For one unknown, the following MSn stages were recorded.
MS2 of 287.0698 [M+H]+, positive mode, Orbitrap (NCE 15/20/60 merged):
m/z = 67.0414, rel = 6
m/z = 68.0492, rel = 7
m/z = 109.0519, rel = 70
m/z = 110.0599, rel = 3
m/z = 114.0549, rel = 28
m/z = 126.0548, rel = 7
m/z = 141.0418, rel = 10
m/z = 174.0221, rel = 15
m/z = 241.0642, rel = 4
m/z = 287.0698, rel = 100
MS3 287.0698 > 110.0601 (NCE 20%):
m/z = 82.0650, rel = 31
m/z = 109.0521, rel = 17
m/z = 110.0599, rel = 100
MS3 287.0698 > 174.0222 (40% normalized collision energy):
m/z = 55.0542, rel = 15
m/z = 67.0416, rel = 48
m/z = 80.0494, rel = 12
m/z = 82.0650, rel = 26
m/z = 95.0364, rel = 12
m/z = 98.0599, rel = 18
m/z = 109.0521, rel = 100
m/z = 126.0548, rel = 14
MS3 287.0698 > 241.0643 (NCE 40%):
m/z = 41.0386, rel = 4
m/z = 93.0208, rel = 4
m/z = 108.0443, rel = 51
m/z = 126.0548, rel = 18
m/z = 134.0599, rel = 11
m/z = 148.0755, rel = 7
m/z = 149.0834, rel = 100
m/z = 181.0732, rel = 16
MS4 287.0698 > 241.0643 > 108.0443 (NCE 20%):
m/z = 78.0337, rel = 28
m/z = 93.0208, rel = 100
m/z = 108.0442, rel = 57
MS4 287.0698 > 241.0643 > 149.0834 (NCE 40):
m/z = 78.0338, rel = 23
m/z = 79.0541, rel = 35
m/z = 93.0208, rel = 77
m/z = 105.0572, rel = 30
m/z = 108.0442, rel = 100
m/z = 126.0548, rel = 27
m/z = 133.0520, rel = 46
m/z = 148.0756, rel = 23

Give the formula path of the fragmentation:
C11H15N2O5S+ -(C5H7NO4S)-> C6H8NO+
C11H15N2O5S+ -(C5H7NO2)-> C6H8NO3S+
C11H15N2O5S+ -(CH2O2)-> C10H13N2O3S+ -(C4H7NO2S)-> C6H6NO+
Q: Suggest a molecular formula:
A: C11H14N2O5S
Q: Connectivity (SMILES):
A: c1(OC)cncc(S(=O)(=O)N(CC=C)CC(=O)O)c1
